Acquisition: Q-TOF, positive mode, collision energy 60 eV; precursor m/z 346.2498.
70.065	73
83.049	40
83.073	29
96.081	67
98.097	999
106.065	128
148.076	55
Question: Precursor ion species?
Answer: [M+H]+
Question: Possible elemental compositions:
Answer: C18H36NO3P (-2.2 ppm), C20H31N3O2 (+2.6 ppm), C15H32ClN7 (+5.1 ppm), C15H29F2N7 (-7.9 ppm); 14 CHNOPSFCl formulas within 10 ppm
Question: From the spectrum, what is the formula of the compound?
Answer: C20H31N3O2
Question: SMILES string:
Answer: CC(=O)Nc1cccc(CN(C)C2CCN(CC3CCOC3)CC2)c1
